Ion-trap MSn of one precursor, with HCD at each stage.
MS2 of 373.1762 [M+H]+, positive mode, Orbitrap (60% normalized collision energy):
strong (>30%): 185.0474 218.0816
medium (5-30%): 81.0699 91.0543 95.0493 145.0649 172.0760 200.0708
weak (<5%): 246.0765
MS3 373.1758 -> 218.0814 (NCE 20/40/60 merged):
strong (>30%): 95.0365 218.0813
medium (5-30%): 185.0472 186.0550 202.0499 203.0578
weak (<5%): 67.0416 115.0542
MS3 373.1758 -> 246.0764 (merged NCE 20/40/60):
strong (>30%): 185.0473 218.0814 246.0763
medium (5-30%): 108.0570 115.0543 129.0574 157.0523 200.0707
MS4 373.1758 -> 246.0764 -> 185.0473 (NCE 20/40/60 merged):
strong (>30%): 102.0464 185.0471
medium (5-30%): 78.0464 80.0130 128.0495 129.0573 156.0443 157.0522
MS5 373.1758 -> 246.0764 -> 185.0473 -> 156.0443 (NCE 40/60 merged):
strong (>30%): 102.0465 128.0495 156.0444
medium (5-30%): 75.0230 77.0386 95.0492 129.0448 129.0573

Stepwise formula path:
C20H25N2O5+ -(C8H13NO2)-> C12H12NO3+
C20H25N2O5+ -(C7H13NO)-> C13H12NO4+ -(C2H5O2)-> C11H7NO2+ -(CHO)-> C10H6NO+
FORMULA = C20H24N2O5
SMILES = COc1cccc(Oc2ccc(C(=O)NC3(CCO)CCOCC3)nc2)c1
NAME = N-[4-(2-hydroxyethyl)oxan-4-yl]-5-(3-methoxyphenoxy)pyridine-2-carboxamide
